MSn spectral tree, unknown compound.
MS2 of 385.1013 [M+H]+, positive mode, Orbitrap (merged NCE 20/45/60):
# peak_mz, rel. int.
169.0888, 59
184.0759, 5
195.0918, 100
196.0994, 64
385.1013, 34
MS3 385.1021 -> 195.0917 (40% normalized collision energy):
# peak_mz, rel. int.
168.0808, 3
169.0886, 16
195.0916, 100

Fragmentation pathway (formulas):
C20H18FN2O3S+ -(C7H7FO3S)-> C13H11N2+
Elemental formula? C20H17FN2O3S. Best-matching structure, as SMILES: C1CN(S(=O)(=O)c2cc(F)ccc2OC)c2ccc(-c3ccncc3)cc21.
